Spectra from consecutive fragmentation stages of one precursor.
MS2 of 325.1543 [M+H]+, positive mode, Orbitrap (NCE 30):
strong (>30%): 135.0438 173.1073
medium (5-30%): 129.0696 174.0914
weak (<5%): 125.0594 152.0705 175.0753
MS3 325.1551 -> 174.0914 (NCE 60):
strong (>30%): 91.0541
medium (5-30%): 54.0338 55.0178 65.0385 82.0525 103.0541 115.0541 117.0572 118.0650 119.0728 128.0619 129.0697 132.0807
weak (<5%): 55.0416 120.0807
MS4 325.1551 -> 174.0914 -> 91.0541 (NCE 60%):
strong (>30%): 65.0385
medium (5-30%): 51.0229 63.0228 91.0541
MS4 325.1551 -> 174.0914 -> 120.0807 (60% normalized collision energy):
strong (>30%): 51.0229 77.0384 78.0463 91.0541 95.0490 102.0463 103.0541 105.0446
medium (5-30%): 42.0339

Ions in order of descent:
C19H21N2O3+ -(C8H9NO2)-> C11H12NO+ -(C4H5NO)-> C7H7+
C19H21N2O3+ -(C8H9NO2)-> C11H12NO+ -(C3H2O)-> C8H10N+
Question: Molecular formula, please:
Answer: C19H20N2O3
Question: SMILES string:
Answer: c1cccc(C2NC(=O)CCC2NC(=O)c2cccc(OC)c2)c1
